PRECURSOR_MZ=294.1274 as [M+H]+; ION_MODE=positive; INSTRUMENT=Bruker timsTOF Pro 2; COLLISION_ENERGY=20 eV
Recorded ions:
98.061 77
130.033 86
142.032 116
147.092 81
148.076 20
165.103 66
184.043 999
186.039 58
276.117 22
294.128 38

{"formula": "C14H19N3O2S", "rdbe": "7", "smiles": "Cc1sc(=O)n(CCC(=O)NCCn2cccc2)c1C"}
